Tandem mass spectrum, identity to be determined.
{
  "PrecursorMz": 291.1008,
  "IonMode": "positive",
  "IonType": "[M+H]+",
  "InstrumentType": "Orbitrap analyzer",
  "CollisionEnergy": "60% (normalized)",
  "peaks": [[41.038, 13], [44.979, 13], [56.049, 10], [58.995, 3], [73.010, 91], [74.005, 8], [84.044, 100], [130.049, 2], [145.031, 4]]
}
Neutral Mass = 290.0936
Precursor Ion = C11H19N2O5S+
Fragments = 84.044 C4H6NO+, 73.010 C3H5S+, 41.038 C3H5+
Formula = C11H18N2O5S
Rdbe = 4
Class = Carboxylic acids and derivatives
Np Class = Amino acids and Peptides; Small peptides
Groups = carboxylic acid; amide; primary amine; thioether
Name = gamma-Glutamyl-S-allylcysteine
Smiles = C=CCSCC(NC(=O)CCC(N)C(=O)O)C(=O)O
Reported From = Allium sativum
